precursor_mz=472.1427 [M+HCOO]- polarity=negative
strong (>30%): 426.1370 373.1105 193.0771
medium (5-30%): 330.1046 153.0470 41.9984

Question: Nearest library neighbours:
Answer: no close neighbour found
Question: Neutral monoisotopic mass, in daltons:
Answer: 427.1445
Question: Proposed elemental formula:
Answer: C24H18FN5O2
Question: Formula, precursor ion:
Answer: C25H19FN5O4-
Question: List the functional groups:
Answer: amide; nitrile; benzene ring; pyrazole; aryl fluoride
Question: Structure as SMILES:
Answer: NC(=O)c1cc(NC(=O)c2cn(CCC#N)nc2-c2cccc3ccccc23)ccc1F
Question: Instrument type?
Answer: Orbitrap ID-X, MSn scans merged into one pseudo-MS2
Question: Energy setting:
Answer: stepped or merged NCE 15/20/40/60
